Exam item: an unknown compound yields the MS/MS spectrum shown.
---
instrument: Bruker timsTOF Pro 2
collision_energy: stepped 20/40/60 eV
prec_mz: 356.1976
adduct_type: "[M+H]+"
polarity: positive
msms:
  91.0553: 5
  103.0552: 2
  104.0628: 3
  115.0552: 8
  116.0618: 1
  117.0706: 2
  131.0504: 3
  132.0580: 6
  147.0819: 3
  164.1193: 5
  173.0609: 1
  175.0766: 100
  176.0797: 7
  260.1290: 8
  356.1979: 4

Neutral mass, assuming [M+H]+: 356.1976 - 1.0073 = 355.1903 Da.
42 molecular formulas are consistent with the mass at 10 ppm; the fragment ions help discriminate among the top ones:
C13H25N9OS +0.1 ppm, 95%
C20H25N3O3 +2.1 ppm, 95%
C15H26ClN7O +4.5 ppm, 95%
Candidate C20H25N3O3 preferred (+2.1 ppm, RDBE 10); candidates such as C13H25N9OS achieve the same coverage only with more heteroatom kinds.
Main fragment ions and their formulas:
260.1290 C15H18NO3+, loss of C5H8N2
175.0766 C11H11O2+, loss of C9H15N3O
164.1193 C9H14N3+, loss of C11H12O3
132.0580 C7H6N3+, loss of C13H20O3
115.0552 C9H7+, loss of C11H19N3O3
104.0628 C8H8+, loss of C12H18N3O3
91.0553 C7H7+, loss of C13H19N3O3; benzyl/tropylium
Substructures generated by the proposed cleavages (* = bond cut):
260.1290 *C1OCCC1NC(=O)c1ccc(OC)c(C2CC2)c1
175.0766 *C(=O)c1ccc(OC)c(C2CC2)c1
115.0552 *c1ccc(*)c(C2CC2)c1
The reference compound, COc1ccc(C(=O)NC2CCOC2c2cnn(C)c2C)cc1C1CC1, has the formula C20H25N3O3.
